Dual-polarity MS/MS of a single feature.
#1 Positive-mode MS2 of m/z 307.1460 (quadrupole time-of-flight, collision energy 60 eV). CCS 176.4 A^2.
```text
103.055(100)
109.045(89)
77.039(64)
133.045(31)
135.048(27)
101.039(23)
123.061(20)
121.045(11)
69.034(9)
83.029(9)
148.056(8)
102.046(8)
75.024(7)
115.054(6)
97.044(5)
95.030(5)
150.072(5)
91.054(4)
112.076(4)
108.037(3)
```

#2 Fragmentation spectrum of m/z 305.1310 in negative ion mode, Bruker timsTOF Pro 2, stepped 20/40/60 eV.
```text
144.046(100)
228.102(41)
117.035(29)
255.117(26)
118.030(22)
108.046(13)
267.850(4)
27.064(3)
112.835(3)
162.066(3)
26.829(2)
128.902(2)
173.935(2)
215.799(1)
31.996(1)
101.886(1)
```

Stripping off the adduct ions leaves 306.1387 from 307.1460 as [M+H]+, 306.1383 from 305.1310 as [M-H]-.
Q: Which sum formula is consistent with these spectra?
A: C16H19FN2O3
Q: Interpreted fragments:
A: from the [M-H]- precursor, 228.102 C14H14NO2-, 144.046 C9H6NO-, 108.046 C6H6NO-
Q: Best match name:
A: rac-(2R,4R)-N-[3-(2-fluorophenyl)oxetan-3-yl]-4-methyl-6-oxopiperidine-2-carboxamide
Q: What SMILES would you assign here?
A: CC1CC(=O)NC(C(=O)NC2(c3ccccc3F)COC2)C1
